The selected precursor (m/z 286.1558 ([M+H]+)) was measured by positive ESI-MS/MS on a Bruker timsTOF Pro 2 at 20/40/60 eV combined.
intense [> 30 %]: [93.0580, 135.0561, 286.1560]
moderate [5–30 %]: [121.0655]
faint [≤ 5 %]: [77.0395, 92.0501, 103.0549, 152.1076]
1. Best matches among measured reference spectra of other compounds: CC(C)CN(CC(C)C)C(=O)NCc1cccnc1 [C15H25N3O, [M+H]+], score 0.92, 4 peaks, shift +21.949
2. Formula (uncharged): C16H19N3O2
3. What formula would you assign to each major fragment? 152.1076 C9H14NO+, 135.0561 C7H7N2O+, 121.0655 C8H9O+, 93.0580 C6H7N+, 92.0501 C6H6N+
4. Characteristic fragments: 77.0395 = phenyl
5. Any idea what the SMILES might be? CC(c1cccc(O)c1)N(C)C(=O)NCc1cccnc1
6. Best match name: 1-[1-(3-hydroxyphenyl)ethyl]-1-methyl-3-[(pyridin-3-yl)methyl]urea
